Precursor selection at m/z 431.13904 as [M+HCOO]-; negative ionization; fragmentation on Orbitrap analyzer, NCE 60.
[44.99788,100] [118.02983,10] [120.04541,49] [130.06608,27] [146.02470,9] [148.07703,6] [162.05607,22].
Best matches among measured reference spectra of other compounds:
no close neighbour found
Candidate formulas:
C14H29Cl2N4O2P (+0.8 ppm), C19H22N4O3S (-1.1 ppm), C12H16F6N8 (+1.6 ppm), C16H23FN4O4S (-4.1 ppm); 58 CHNOPSFCl formulas within 5 ppm
Molecular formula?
C19H22N4O3S
Best-matching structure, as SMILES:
CC1Oc2ccccc2N(CC(=O)NC2CCN(c3nccs3)CC2)C1=O
